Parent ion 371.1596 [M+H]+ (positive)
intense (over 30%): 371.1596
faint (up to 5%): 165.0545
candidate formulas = C8H22F4N8O2S (+0.2 ppm), C20H22N2O5 (-1.5 ppm), C16H18F4N6 (-1.6 ppm), C20H28ClFOS (-2.8 ppm); 41 CHNOPSFCl formulas within 5 ppm
formula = C20H22N2O5
smiles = c1(NC(=O)c2cc(OC)cc(OC)c2)ccc(N2CCCC2=O)c(OC)c1
instrument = Orbitrap ID-X
collision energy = NCE 20%
